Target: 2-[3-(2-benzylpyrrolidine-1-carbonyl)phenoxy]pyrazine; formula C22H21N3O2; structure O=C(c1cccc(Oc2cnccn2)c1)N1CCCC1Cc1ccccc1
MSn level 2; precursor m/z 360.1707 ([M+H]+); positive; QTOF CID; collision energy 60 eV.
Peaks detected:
89.0388;6 (C7H5+)
91.0545;23 (C7H7+)
93.0338;4 (C6H5O+)
116.0499;24 (C8H6N+)
142.0531;6 (C9H6N2+)
143.0607;13 (C9H7N2+)
171.0558;100 (C10H7N2O+)
199.0509;15 (C11H7N2O2+)
Collision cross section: 186.3
